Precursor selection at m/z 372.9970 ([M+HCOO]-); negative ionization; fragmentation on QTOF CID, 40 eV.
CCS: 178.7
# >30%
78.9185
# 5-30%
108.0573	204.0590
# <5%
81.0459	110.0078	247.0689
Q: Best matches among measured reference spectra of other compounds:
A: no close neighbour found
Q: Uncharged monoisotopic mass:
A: 327.9993
Q: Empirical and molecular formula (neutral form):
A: C11H13BrN4OS
Q: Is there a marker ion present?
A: 78.9185 = bromide
Q: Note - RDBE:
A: 7
Q: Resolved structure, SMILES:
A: Cn1nccc1CNC(=O)NCc1ccc(Br)s1
